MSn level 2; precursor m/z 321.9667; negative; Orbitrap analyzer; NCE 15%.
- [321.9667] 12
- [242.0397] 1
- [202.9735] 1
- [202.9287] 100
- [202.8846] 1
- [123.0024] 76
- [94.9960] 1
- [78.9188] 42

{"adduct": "[M-H]-", "neutral_mass": "322.9728", "formula": "C12H10BrN3OS", "rdbe": "9", "smiles": "O=C(NN=Cc1ccc(Br)s1)Nc1ccccc1"}
